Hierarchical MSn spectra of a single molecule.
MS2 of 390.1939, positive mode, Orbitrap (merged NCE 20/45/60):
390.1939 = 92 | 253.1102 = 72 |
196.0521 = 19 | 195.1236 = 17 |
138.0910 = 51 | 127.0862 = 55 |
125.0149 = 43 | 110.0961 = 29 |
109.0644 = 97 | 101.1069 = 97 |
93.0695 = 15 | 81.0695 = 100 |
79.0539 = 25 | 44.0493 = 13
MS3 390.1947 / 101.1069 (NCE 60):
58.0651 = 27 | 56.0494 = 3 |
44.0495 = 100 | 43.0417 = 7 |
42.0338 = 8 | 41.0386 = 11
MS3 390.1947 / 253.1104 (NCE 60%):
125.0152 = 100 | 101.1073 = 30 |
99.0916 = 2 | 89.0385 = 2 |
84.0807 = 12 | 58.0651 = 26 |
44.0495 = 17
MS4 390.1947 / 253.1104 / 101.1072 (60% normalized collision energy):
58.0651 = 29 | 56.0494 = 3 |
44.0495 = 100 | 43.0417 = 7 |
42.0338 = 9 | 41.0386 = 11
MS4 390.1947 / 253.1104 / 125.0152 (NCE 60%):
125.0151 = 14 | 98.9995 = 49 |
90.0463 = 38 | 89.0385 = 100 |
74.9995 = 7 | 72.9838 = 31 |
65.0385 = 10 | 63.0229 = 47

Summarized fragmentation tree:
C21H29ClN3O2+, minus C16H16ClNO2 gives C5H13N2+
C21H29ClN3O2+, minus C8H11NO gives C13H18ClN2O+, minus C8H5ClO gives C5H13N2+
C21H29ClN3O2+, minus C8H11NO gives C13H18ClN2O+, minus C6H12N2O gives C7H6Cl+
Ion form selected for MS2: [M+H]+. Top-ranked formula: C21H28ClN3O2. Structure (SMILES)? CC1CN(C(=O)C2CC23CCNCC3)CCN1C(=O)Cc1cccc(Cl)c1.
